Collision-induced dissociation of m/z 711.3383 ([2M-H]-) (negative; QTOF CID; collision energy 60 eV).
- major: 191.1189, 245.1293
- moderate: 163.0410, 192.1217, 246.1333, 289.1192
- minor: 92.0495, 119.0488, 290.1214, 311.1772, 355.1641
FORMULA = C20H24N2O4
GROUPS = carboxylic acid; amide; benzene ring
SMILES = CC(C)CNC(=O)c1ccc(NC(=O)C2C3C=CC(C3)C2C(=O)O)cc1
